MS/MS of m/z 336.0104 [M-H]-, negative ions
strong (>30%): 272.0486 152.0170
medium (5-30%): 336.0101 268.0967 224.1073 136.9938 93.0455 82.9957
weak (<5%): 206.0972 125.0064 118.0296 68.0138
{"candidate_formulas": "C12H7N3O9 (-1.6 ppm), C16H7F4NOS (-2.3 ppm), C9H7F3N5O4P (-3.3 ppm), C13H11N3O4S2 (-4.2 ppm); 50 CHNOPSFCl formulas within 5 ppm", "formula": "C13H11N3O4S2", "class": "Amino acids, peptides, and analogues", "smiles": "c12sccc1S(=O)(=O)N(C)C(C(=O)Nc1ccccn1)=C2O", "name": "tenoxicam", "instrument": "Orbitrap ID-X", "collision_energy": "NCE 15/20/60 merged"}
